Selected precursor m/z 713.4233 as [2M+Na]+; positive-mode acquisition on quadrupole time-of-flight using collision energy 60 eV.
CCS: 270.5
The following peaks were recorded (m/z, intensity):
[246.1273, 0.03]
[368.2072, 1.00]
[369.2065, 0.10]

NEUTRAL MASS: 345.2165
FORMULA: C18H27N5O2
PRECURSOR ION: C36H54N10NaO4+
NAME: N-{[(2R,4R)-1-(6-aminopyrimidin-4-yl)-4-methoxypyrrolidin-2-yl]methyl}-2-cyclopentylidenepropanamide
SMILES: COC1CC(CNC(=O)C(C)=C2CCCC2)N(c2cc(N)ncn2)C1
